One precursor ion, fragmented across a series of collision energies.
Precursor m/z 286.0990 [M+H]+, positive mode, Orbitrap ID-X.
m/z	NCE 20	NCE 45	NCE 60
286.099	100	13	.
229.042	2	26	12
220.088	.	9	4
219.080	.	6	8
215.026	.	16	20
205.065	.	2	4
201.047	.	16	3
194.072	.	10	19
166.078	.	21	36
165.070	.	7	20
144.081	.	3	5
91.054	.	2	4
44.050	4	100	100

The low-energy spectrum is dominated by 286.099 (C17H17ClNO+), the high-energy spectrum by 44.050 (C2H6N+).
Fragments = 229.042 C14H10ClO+; 215.026 C13H8ClO+; 201.047 C13H10Cl+; 194.072 C11H13ClN+; 166.078 C13H10+; 165.070 C13H9+; 44.050 C2H6N+
Formula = C17H16ClNO
Class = Dibenzoxepines
Smiles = CN1CC2c3ccccc3Oc3ccc(Cl)cc3C2C1
Name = Asenapine
